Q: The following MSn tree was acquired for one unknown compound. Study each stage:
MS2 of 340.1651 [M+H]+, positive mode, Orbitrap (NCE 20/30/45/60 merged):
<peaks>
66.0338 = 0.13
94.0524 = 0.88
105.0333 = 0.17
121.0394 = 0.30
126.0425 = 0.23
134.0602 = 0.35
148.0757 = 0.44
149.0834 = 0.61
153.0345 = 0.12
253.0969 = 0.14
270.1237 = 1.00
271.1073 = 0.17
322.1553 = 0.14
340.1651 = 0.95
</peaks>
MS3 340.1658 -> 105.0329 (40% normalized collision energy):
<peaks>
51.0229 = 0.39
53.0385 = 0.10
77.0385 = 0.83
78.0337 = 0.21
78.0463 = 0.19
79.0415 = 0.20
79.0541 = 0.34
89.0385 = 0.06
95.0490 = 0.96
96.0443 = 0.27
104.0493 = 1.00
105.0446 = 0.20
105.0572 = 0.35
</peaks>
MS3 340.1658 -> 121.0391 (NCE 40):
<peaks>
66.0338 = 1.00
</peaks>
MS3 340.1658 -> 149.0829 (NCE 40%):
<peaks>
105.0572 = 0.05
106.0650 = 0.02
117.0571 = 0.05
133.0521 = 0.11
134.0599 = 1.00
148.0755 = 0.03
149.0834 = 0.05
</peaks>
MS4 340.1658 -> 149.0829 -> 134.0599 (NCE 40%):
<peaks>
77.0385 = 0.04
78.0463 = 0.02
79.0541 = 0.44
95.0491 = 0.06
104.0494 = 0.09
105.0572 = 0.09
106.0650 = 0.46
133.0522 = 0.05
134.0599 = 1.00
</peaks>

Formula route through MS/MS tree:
C19H22N3O3+ -(C12H17N3O2)-> C7H5O+
C19H22N3O3+ -(C13H17NO2)-> C6H5N2O+
C19H22N3O3+ -(C10H11N2O2)-> C9H11NO+ -(CH3)-> C8H8NO+
MolecularFormula:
C19H21N3O3
SMILES:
C(C)(C)C(=O)Nc1cc(C(=O)N2CCc3cc(OC)ccc32)ccn1
